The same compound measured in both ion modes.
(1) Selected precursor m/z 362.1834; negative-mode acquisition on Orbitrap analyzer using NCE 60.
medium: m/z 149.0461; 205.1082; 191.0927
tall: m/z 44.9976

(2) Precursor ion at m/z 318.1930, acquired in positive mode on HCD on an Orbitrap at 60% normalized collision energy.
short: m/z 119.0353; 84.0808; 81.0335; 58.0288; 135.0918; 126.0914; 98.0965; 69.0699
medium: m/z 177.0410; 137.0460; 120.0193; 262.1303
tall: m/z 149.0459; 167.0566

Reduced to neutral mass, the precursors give 317.1852 from 362.1834 as [M+HCOO]-; 317.1857 from 318.1930 as [M+H]+.
FORMULA	C16H23N5O2
SMILES	c1(=O)c2cnn(C(C)(C)C)c2ncn1CC(=O)NC1CCCC1
